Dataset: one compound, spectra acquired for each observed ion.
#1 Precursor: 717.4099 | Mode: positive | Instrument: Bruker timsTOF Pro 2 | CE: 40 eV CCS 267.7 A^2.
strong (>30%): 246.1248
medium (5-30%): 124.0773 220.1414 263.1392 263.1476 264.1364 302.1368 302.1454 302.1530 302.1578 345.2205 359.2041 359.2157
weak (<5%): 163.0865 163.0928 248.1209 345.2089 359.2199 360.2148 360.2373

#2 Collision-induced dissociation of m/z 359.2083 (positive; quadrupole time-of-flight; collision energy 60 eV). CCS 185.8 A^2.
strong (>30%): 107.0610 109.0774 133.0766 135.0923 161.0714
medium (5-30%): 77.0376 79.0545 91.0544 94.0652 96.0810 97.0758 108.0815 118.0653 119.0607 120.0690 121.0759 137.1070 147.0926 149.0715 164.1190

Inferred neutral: 358.2013 from 717.4099 as [2M+H]+, 358.2010 from 359.2083 as [M+H]+
Predicted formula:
C19H26N4O3
Assign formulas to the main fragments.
from the [2M+H]+ precursor, 263.1392 C14H19N2O3+; 246.1248 C13H16N3O2+; 163.0865 C9H11N2O+; 124.0773 C7H10NO+
Top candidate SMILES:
Cc1c(C2C(C(=O)NCC3=CCCOC3)CC(=O)N2C2CC2)cnn1C
